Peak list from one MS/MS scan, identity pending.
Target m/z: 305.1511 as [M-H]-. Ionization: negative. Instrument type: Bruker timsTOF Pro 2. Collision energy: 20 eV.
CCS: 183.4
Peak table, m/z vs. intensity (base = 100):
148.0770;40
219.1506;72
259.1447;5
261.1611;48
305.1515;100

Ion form [M-H]-; neutral M computed as 305.1511 + 1.0073 = 306.1584.
Of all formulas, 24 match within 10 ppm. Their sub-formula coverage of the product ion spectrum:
C9H22N8O2S -0.9 ppm, 100%
C16H22N2O4 +1.4 ppm, 100%
C10H23N6O3P +4.7 ppm, 100%
C9H19FN8O3 +6.4 ppm, 100%
C14H21F3N2O2 +9.4 ppm, 100%
Parsimony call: C16H22N2O4 (+1.4 ppm, RDBE 7) beats C9H22N8O2S, which covers the fragments equally but needs more heteroatom kinds.
MS2 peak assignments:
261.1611 C15H21N2O2-, loss of carbon dioxide (CO2)
259.1447 C15H19N2O2-, loss of formic acid (or H2O + CO) (CH2O2)
219.1506 C13H19N2O-, loss of C3H2O3
148.0770 C9H10NO-, loss of C7H11NO3
Suggested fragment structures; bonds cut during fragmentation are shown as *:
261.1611 *C(CCCC)NC(=O)c1cc(NC(C)=O)ccc1C
259.1447 *C(CCCC)NC(=O)c1cc(NC(C)=O)ccc1C
219.1506 *Nc1ccc(C)c(C(=O)NC(*)CCCC)c1
148.0770 *c1cc(NC(C)=O)ccc1C
Thus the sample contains (2S)-2-[(5-acetamido-2-methylphenyl)formamido]hexanoic acid (C16H22N2O4), drawn as CCCCC(NC(=O)c1cc(NC(C)=O)ccc1C)C(=O)O.
